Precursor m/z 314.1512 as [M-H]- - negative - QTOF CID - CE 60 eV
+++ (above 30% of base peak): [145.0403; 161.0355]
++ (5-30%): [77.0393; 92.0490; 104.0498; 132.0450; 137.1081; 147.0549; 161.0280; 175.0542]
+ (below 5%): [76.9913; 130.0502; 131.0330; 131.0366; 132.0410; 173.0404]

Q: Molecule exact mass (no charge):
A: 315.1583
Q: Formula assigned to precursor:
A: C17H20N3O3-
Q: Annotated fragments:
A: 161.0355 C8H5N2O2-, 147.0549 C8H7N2O-, 145.0403 C8H5N2O-, 92.0490 C6H6N-, 77.0393 C6H5-
Q: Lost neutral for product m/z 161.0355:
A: C9H15NO
Q: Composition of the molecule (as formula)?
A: C17H21N3O3
Q: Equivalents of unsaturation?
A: 9
Q: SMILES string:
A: CC(C)(CNC(=O)Cn1c(=O)[nH]c(=O)c2ccccc21)C1CC1
Q: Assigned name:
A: N-(2-cyclopropyl-2-methylpropyl)-2-(2,4-dioxo-1,2,3,4-tetrahydroquinazolin-1-yl)acetamide
